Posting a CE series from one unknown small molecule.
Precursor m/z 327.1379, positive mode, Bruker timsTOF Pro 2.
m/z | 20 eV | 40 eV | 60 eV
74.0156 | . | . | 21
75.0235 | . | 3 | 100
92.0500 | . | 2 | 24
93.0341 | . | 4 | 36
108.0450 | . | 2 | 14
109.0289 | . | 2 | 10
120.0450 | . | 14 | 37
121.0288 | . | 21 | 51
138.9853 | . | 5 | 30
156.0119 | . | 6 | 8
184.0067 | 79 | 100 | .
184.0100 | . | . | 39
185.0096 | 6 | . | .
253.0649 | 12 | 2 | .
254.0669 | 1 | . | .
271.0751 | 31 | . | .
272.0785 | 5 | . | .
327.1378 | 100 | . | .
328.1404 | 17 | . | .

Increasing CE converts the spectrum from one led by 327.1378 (C15H23N2O4S+) to one led by 75.0235 (C6H3+).
Adduct	[M+H]+
Fragments	271.0751 C11H15N2O4S+; 253.0649 C11H13N2O3S+; 184.0067 C7H6NO3S+; 138.9853 C6H3O2S+; 120.0450 C7H6NO+; 109.0289 C6H5O2+; 108.0450 C6H6NO+; 92.0500 C6H6N+
Formula	C15H22N2O4S
Smiles	CC(C)COC1CCN(C(=O)c2ccc(S(N)(=O)=O)cc2)C1
